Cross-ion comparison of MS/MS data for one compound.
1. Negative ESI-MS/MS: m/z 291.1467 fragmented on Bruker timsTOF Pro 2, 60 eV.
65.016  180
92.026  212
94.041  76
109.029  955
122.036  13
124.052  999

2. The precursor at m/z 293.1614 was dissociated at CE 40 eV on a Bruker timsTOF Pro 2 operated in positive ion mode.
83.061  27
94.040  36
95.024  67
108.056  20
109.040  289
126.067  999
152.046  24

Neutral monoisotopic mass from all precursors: 292.1540 from 291.1467 as [M-H]-, 292.1541 from 293.1614 as [M+H]+.
- Molecular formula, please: C14H20N4O3
- Can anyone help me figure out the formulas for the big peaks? from the [M+H]+ precursor, 126.067 C5H8N3O+, 109.040 C5H5N2O+, 95.024 C4H3N2O+, 94.040 C4H4N3+
- Top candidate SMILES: COc1nccc(NC(=O)NC2CCOC(C3CC3)C2)n1
- Annotated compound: 1-(2-cyclopropyloxan-4-yl)-3-(2-methoxypyrimidin-4-yl)urea
